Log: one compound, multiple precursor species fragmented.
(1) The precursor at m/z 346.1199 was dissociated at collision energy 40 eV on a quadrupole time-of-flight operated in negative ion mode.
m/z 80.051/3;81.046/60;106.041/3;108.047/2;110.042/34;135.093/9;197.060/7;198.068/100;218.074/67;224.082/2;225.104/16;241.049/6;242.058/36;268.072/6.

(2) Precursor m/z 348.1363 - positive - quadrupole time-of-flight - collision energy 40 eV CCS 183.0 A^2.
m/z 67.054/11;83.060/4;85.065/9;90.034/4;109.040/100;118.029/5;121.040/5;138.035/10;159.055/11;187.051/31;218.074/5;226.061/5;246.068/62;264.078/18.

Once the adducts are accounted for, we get 347.1272 from 346.1199 as [M-H]-, 347.1290 from 348.1363 as [M+H]+.
1. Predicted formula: C17H18FN3O4
2. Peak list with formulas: from the [M+H]+ precursor, 264.078 C12H11FN3O3+, 246.068 C12H9FN3O2+, 159.055 C9H7N2O+, 109.040 C5H5N2O+, 67.054 C5H7+
3. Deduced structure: Cc1c(C(=O)Nc2cc(C(=O)O)ccc2F)cnn1C1CCOCC1
